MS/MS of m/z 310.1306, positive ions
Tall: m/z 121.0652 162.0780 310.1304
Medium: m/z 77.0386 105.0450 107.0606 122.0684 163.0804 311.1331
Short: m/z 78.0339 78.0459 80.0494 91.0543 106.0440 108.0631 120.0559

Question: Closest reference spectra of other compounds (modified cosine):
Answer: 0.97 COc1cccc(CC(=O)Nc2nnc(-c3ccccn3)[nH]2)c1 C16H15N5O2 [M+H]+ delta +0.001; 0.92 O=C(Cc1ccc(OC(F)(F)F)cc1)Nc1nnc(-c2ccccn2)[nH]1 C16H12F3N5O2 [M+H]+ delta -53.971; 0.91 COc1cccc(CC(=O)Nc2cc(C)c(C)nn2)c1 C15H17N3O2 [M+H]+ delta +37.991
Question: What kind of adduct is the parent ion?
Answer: [M+H]+
Question: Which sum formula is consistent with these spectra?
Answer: C16H15N5O2
Question: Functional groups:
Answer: amide, methoxy, benzene ring, pyridine
Question: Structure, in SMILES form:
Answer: c1(-c2nnc(NC(=O)Cc3ccc(OC)cc3)[nH]2)ccccn1
Question: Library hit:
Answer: 2-(4-methoxyphenyl)-N-[5-(pyridin-2-yl)-4H-1,2,4-triazol-3-yl]acetamide
Question: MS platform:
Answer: Bruker timsTOF Pro 2
Question: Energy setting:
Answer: 20/40/60 eV combined
Question: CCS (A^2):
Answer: 177.3
